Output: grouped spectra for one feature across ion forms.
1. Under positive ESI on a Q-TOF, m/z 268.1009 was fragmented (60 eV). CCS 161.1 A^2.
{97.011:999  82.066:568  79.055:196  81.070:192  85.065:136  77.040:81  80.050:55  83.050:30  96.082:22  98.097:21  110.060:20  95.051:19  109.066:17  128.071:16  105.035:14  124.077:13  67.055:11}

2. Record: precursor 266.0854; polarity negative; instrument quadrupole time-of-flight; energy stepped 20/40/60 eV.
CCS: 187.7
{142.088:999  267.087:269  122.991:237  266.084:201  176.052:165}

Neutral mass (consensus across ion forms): 267.0936 from 268.1009 as [M+H]+, 267.0927 from 266.0854 as [M-H]-
{"formula": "C13H17NO3S", "fragments": "from the [M+H]+ precursor, 97.011 C5H5S+; 85.065 C5H9O+; 82.066 C5H8N+; 81.070 C6H9+; 79.055 C6H7+", "smiles": "O=C(O)CC1CCN(C(=O)Cc2ccsc2)CC1", "name": "2-{1-[2-(thiophen-3-yl)acetyl]piperidin-4-yl}acetic acid"}
